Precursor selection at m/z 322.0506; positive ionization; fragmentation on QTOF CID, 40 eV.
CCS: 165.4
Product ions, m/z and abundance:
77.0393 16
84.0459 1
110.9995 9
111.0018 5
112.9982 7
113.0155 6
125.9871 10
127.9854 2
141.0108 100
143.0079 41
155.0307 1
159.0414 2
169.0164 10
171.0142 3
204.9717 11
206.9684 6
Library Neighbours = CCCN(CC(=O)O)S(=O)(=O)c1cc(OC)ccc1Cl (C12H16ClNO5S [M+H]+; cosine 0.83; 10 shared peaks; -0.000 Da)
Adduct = [M+H]+
Formula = C12H16ClNO5S
Precursor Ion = C12H17ClNO5S+
Groups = carboxylic acid, methoxy, sulfonamide, benzene ring, aryl chloride
Name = 3-(N-ethyl-4-chloro-3-methoxybenzenesulfonamido)propanoic acid
Smiles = CCN(CCC(=O)O)S(=O)(=O)c1ccc(Cl)c(OC)c1
